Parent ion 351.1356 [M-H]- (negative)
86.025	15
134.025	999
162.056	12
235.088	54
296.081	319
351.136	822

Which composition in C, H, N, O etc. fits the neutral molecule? C20H20N2O4
Peak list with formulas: 296.081 C16H12N2O4-, 235.088 C15H11N2O-, 134.025 C7H4NO2-
What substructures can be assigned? amide, carbamate, benzene ring
Candidate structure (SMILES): O=C(Nc1ccccc1OCC1CC1)c1cccc(N2CCOC2=O)c1
MS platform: Bruker timsTOF Pro 2
Which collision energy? stepped 20/40/60 eV
CCS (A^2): 188.2
